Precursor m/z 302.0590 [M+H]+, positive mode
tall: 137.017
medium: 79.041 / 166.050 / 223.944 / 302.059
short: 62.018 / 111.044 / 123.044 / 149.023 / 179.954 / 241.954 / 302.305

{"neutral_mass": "301.0521", "formula": "C14H11N3O3S", "smiles": "O=C(NC(=S)Nc1cccnc1)c1ccc2c(c1)OCO2", "instrument": "Orbitrap ID-X", "collision_energy": "merged NCE 15/20/60"}
